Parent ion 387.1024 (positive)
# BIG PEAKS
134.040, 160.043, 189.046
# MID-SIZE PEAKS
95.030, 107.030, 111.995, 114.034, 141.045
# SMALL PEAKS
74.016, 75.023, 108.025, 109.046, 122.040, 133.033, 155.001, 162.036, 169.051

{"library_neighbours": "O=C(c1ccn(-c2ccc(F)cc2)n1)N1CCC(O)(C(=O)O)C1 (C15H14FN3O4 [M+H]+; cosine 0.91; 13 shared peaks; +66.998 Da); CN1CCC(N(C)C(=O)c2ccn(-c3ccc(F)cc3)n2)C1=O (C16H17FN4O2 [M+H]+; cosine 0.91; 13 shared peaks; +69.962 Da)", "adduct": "[M+H]+", "formula": "C19H16ClFN4O2", "fragments": "189.046 C10H6FN2O+; 160.043 C9H5FN2+; 141.045 C9H5N2+; 111.995 C5H3ClN+; 95.030 C6H4F+", "smiles": "CC(C)N(C(=O)c1nn(-c2ccc(F)cc2)ccc1=O)c1ccc(Cl)cn1", "name": "N-(5-chloropyridin-2-yl)-1-(4-fluorophenyl)-4-oxo-N-(propan-2-yl)-1,4-dihydropyridazine-3-carboxamide", "instrument": "Bruker timsTOF Pro 2", "collision_energy": "60 eV", "ccs": "180.6"}
